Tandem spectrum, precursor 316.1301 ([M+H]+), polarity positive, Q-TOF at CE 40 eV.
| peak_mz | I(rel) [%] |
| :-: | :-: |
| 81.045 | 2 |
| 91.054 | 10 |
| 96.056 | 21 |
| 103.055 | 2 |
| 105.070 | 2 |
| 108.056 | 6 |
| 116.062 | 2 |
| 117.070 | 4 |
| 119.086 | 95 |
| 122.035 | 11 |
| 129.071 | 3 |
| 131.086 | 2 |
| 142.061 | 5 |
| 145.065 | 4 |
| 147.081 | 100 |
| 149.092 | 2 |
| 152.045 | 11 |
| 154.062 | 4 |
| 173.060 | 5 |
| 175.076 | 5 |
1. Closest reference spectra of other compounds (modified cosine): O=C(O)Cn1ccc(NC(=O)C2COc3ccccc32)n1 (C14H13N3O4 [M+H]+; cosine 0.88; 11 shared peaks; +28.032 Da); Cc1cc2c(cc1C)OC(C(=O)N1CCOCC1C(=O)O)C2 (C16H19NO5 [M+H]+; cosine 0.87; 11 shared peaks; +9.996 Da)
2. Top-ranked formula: C16H17N3O4
3. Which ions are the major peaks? 152.045 C6H6N3O2+; 147.081 C10H11O+; 122.035 C5H4N3O+; 119.086 C9H11+; 96.056 C4H6N3+
4. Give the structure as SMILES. Cc1cc2c(cc1C)C(C(=O)Nc1ccn(CC(=O)O)n1)CO2
5. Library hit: 2-[3-(5,6-dimethyl-2,3-dihydro-1-benzofuran-3-amido)-1H-pyrazol-1-yl]acetic acid
